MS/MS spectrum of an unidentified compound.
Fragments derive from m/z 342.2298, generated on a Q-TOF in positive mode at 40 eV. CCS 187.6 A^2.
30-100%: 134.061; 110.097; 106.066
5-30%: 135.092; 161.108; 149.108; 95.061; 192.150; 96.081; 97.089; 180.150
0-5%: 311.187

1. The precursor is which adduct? [M+H]+
2. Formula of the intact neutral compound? C19H27N5O
3. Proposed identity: 3-ethyl-N-{[(2R,3S)-1-methyl-2-(1-methyl-1H-pyrazol-5-yl)piperidin-3-yl]methyl}pyridine-4-carboxamide
4. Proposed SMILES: CCc1cnccc1C(=O)NCC1CCCN(C)C1c1ccnn1C
